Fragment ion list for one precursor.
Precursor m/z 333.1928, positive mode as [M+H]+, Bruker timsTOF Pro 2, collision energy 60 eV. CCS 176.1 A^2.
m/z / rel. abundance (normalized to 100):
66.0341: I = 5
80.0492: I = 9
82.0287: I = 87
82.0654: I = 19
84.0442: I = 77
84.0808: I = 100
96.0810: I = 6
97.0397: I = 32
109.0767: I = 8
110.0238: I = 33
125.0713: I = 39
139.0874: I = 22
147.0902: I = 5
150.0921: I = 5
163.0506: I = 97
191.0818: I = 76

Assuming [M+H]+, subtracting the adduct gives 333.1928 - 1.0073 = 332.1855 Da for the neutral.
Searched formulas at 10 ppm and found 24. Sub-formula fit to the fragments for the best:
C10H24N10OS 0.0 ppm, 99%
C17H24N4O3 +2.1 ppm, 100%
C12H25ClN8O +4.6 ppm, 99%
C11H25N8O2P +5.2 ppm, 100%
C12H22F2N8O -8.9 ppm, 99%
Tied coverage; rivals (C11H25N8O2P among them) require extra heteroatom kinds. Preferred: C17H24N4O3, +2.1 ppm, RDBE 8.
Fragment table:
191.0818 C10H11N2O2+, loss of C7H14N2O
163.0506 C8H7N2O2+, loss of C9H18N2O
84.0808 C5H10N+, loss of C12H15N3O3; tetrahydropyridinium (piperidine type)
84.0442 C4H6NO+, loss of C13H19N3O2
82.0287 C4H4NO+, loss of C13H21N3O2
Identity: 1-{3-[2-(5-cyclobutyl-1,3,4-oxadiazol-2-yl)piperidine-1-carbonyl]azetidin-1-yl}ethan-1-one, C17H24N4O3, structure CC(=O)N1CC(C(=O)N2CCCCC2c2nnc(C3CCC3)o2)C1.
